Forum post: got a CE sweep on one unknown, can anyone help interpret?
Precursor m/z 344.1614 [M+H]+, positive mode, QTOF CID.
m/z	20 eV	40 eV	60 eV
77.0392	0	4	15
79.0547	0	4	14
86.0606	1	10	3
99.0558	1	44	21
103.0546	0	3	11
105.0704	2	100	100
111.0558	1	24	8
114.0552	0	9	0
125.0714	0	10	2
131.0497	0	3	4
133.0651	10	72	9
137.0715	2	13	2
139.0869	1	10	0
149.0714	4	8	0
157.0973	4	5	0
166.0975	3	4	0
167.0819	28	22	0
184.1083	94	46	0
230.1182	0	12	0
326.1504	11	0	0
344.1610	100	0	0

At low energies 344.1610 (C18H22N3O4+) dominates the spectrum; 105.0704 (C8H9+) does so at high energies.
Formula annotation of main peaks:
326.1504 C18H20N3O3+, 230.1182 C14H16NO2+, 184.1083 C8H14N3O2+, 167.0819 C8H11N2O2+, 137.0715 C7H9N2O+, 133.0651 C9H9O+, 125.0714 C6H9N2O+, 111.0558 C5H7N2O+
Deduce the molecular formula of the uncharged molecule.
C18H21N3O4
Molecular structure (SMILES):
Cn1cc(OC2COCC2NC(=O)Cc2ccc3c(c2)COC3)cn1
